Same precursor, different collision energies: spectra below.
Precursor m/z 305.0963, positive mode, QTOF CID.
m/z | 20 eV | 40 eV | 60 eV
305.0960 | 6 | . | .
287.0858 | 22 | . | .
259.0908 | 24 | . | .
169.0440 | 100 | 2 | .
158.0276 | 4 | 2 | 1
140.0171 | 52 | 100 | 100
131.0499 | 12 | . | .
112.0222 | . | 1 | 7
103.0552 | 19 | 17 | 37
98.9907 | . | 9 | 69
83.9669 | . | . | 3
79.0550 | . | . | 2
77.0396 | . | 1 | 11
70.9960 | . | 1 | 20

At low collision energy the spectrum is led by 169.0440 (C7H9N2OS+); at high energy, 140.0171 (C6H6NOS+) takes over.
State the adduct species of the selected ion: [M+H]+. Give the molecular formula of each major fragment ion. 287.0858 C15H15N2O2S+, 259.0908 C14H15N2OS+, 169.0440 C7H9N2OS+, 140.0171 C6H6NOS+, 131.0499 C9H7O+, 103.0552 C8H7+, 77.0396 C6H5+. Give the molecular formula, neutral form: C15H16N2O3S. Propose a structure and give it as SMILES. Cc1nc(C(=O)NCC(C(=O)O)c2ccccc2)c(C)s1.
